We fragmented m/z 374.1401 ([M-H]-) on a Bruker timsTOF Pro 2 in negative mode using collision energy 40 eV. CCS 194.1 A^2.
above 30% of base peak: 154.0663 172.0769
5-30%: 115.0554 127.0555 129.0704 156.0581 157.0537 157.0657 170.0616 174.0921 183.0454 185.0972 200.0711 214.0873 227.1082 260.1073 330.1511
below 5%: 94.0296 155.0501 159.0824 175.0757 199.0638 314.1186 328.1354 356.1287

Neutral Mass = 375.1471
Candidate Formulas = C23H21NO4 (+0.8 ppm), C11H24F3N7S2 (-3.4 ppm), C15H26Cl2F3N3 (+4.8 ppm); 89 CHNOPSFCl formulas within 10 ppm
Formula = C23H21NO4
Fragments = 172.0769 C11H10NO-, 170.0616 C11H8NO-, 154.0663 C11H8N-
Groups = carboxylic acid; amide; benzene ring; furan
Smiles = O=C(CC1(C(=O)O)Cc2ccccc2C1)NC(c1ccccc1)c1ccco1
